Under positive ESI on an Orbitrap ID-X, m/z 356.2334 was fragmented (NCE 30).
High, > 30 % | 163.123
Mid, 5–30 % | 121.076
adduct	[M+H]+
candidate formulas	C12H31FN7O2P (+0.1 ppm), C21H29N3O2 (+0.4 ppm), C19H34NO3P (-4.2 ppm), C11H30FN9OS (-4.7 ppm); 16 CHNOPSFCl formulas within 5 ppm
formula	C21H29N3O2
smiles	CC(C)Oc1cccc(CC(=O)NC2CCCc3cn(C(C)C)nc32)c1
name	N-[2-(propan-2-yl)-4,5,6,7-tetrahydro-2H-indazol-7-yl]-2-[3-(propan-2-yloxy)phenyl]acetamide
